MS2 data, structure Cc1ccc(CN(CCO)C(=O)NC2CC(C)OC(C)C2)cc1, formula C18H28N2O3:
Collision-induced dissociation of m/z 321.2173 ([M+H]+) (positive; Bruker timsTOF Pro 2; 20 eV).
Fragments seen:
69.0705 3 C5H9+
105.0704 100 C8H9+
113.0965 6 C7H13O+
130.1231 10 C7H16NO+
166.1232 43 C10H16NO+
209.1292 5 C11H17N2O2+
217.1549 3 C10H21N2O3+
321.2176 13 C18H29N2O3+
